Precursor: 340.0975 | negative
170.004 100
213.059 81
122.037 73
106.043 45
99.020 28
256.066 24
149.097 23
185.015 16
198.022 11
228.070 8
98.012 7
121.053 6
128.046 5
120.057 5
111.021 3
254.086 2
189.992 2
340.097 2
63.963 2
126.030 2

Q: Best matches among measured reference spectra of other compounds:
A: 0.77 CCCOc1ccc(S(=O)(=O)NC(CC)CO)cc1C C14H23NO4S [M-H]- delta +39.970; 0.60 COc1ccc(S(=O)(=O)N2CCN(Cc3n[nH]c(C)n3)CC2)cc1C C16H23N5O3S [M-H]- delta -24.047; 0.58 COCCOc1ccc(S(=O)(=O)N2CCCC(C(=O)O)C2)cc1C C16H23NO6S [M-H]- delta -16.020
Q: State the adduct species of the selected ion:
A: [M-H]-
Q: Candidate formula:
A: C14H19N3O5S
Q: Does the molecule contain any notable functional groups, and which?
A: sulfonamide, benzene ring
Q: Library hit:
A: 3-methyl-N-[2-(5-oxo-2,5-dihydro-1,2,4-oxadiazol-3-yl)ethyl]-4-(propan-2-yloxy)benzene-1-sulfonamide
Q: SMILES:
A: Cc1cc(S(=O)(=O)NCCc2nc(=O)o[nH]2)ccc1OC(C)C
Q: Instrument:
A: Bruker timsTOF Pro 2
Q: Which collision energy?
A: 40 eV
Q: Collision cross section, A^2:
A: 171.4
